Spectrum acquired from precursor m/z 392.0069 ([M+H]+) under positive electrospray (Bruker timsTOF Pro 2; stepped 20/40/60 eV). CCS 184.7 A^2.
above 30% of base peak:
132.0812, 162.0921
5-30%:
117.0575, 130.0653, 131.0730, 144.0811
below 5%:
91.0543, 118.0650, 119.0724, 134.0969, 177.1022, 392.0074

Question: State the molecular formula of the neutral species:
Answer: C16H14BrN3O2S
Question: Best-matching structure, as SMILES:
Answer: OCC1CN(Cc2nc(-c3cc(Br)cs3)no2)c2ccccc21
